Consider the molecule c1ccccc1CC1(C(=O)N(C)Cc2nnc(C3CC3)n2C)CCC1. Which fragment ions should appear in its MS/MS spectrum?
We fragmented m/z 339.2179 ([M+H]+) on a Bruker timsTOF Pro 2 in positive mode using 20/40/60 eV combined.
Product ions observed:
67.0546 3 C5H7+
91.0546 100 C7H7+
117.0704 4 C9H9+
124.0875 26 C6H10N3+
136.0874 8 C7H10N3+
145.1018 26 C11H13+
167.1298 13 C8H15N4+
296.1760 3 C18H22N3O+
339.2186 58 C20H27N4O+
